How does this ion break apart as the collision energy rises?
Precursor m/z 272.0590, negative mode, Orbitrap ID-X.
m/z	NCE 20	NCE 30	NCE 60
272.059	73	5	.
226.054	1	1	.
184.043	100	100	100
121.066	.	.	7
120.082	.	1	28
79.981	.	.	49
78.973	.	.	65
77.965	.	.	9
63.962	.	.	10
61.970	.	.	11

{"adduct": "[M-H]-", "formula": "C11H15NO5S", "smiles": "Cc1ccc(S(=O)(=O)NCC(O)C(=O)O)c(C)c1"}
